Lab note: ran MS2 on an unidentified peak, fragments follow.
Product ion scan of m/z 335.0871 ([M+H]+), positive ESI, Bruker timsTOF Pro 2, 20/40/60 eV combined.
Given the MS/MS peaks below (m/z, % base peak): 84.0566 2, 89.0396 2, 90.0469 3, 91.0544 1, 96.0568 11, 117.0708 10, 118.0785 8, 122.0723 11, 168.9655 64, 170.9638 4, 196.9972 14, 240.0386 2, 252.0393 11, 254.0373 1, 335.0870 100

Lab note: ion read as [M+H]+, so M = 335.0871 - 1.0073 = 334.0798 Da.
Elemental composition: C15H19BrN4, +1.5 ppm, RDBE 8.
Assign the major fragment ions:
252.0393 C12H15BrN+, loss of C3H5N3
196.9972 C9H10Br+, loss of C6H10N4
168.9655 C7H6Br+, loss of C8H14N4
122.0723 C6H8N3+, loss of C9H12BrN
118.0785 C9H10+, loss of C6H10BrN4
117.0708 C9H9+, loss of C6H11BrN4
96.0568 C4H6N3+, loss of C11H14BrN
Each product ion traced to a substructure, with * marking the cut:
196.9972 *C(C)Cc1ccc(Br)cc1
168.9655 *Cc1ccc(Br)cc1
122.0723 *C1CCc2ncnn2C1
118.0785 *c1ccc(CC(*)C)cc1
So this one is N-[1-(4-bromophenyl)propan-2-yl]-5H,6H,7H,8H-[1,2,4]triazolo[1,5-a]pyridin-6-amine, C15H19BrN4, with SMILES CC(Cc1ccc(Br)cc1)NC1CCc2ncnn2C1.
